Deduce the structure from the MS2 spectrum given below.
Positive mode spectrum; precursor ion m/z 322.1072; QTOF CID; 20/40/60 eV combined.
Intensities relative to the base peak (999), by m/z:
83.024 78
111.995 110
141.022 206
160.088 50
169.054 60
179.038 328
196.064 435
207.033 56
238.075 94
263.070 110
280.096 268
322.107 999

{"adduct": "[M+H]+", "precursor_ion": "C14H17ClN5O2+", "neutral_losses": "C2H2O (ketene) to 280.096", "formula": "C14H16ClN5O2", "rdbe": "9", "smiles": "CC(=O)NC1(c2nc(C)no2)CCN(c2ncccc2Cl)C1"}
